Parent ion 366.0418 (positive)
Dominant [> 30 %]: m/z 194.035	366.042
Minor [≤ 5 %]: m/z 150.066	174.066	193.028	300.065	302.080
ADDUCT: [M+H]+
FORMULA: C14H12ClN5O3S
FRAGMENTS: 193.028 C8H6ClN4+
SMILES: COc1cncc(S(=O)(=O)Nc2ccn(-c3ncccc3Cl)n2)c1
INSTRUMENT: Orbitrap ID-X
COLLISION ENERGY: NCE 20%
